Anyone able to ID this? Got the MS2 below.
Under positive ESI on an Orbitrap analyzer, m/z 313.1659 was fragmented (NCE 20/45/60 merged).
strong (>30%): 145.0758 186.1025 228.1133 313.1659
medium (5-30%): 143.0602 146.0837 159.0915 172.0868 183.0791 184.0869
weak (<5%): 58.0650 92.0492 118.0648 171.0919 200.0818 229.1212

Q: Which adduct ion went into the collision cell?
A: [M+H]+
Q: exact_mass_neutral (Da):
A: 312.1586
Q: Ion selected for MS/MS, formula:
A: C17H21N4O2+
Q: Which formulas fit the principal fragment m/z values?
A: 228.1133 C13H14N3O+, 186.1025 C11H12N3+, 184.0869 C11H10N3+, 145.0758 C9H9N2+, 143.0602 C9H7N2+
Q: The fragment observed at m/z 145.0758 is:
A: C9H9N2+
Q: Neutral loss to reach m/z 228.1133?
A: C4H7NO
Q: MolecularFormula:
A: C17H20N4O2
Q: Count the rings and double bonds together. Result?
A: 10
Q: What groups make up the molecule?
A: amide, aniline nitrogen, benzene ring, morpholine
Q: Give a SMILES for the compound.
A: Cc1nc2ccccc2nc1N1CCOC(C(=O)NC2CC2)C1
